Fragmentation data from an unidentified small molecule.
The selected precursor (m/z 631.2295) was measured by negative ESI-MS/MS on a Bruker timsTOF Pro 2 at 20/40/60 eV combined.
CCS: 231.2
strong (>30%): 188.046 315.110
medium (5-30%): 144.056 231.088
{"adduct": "[2M-H]-", "formula": "C15H16N4O4", "smiles": "O=C(O)CC1CN(C(=O)c2ccc(-n3cncn3)cc2)CCO1", "name": "2-{4-[4-(1H-1,2,4-triazol-1-yl)benzoyl]morpholin-2-yl}acetic acid"}
